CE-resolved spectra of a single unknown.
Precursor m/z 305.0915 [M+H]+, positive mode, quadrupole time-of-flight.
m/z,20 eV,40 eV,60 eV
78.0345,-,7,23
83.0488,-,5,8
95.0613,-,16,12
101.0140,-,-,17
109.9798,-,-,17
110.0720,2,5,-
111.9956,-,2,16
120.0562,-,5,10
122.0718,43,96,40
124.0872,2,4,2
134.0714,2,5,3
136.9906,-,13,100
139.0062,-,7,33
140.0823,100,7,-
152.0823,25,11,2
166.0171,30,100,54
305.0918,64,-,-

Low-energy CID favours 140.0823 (C6H10N3O+), whereas high-energy CID favours 136.9906 (C6H2ClN2+).
FRAGMENTS: 166.0171 C7H5ClN3+, 152.0823 C7H10N3O+, 140.0823 C6H10N3O+, 139.0062 C6H4ClN2+, 136.9906 C6H2ClN2+, 122.0718 C6H8N3+, 120.0562 C6H6N3+, 111.9956 C5H3ClN+
FORMULA: C13H13ClN6O
SMILES: Clc1ccc(NCC2CCOC2c2ncn[nH]2)nc1C#N
